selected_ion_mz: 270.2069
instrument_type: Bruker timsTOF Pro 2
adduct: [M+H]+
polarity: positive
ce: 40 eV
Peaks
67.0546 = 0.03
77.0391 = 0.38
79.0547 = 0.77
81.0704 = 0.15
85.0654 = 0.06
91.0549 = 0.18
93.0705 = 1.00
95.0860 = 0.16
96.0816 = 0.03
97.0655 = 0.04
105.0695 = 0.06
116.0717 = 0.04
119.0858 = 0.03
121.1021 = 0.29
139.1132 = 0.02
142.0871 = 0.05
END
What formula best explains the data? C15H27NO3
Any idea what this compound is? 3-({3-ethoxyspiro[3.5]nonan-1-yl}(methyl)amino)propanoic acid
Proposed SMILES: CCOC1CC(N(C)CCC(=O)O)C12CCCCC2
